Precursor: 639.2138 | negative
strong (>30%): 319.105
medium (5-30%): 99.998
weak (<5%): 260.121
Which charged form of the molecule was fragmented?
[2M-H]-
Exact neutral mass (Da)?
320.1107
Which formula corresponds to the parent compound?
C15H17FN4OS
Which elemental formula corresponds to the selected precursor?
C30H33F2N8O2S2-
Annotated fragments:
99.998 C2H2N3S-
Annotated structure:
O=C(NCC1(c2ccc(F)cc2)CCCC1)Nc1nncs1
Instrument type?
Bruker timsTOF Pro 2
CE:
20/40/60 eV combined
Collision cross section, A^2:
241.3
